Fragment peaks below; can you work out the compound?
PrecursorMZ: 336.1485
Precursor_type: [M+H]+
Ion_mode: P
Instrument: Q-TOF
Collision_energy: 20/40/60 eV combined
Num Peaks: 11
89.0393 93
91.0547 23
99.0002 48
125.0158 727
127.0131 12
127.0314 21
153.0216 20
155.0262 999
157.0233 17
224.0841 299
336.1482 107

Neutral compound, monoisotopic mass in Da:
335.1401
Molecular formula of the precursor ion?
C17H23ClN3O2+
Fragment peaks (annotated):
224.0841 C12H15ClNO+; 155.0262 C8H8ClO+; 125.0158 C7H6Cl+; 99.0002 C5H4Cl+; 89.0393 C7H5+
What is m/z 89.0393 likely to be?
C7H5+
If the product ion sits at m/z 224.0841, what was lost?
C5H8N2O
Do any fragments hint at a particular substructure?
125.0158 = chlorobenzyl; 91.0547 = benzyl/tropylium
Suggest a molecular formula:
C17H22ClN3O2
What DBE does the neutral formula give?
8
Functional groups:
methoxy, tertiary amine, benzene ring, pyrrolidine, aryl chloride
Annotated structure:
C(c1ccc(Cl)cc1OC)N1CCCC1c1noc(C(C)C)n1
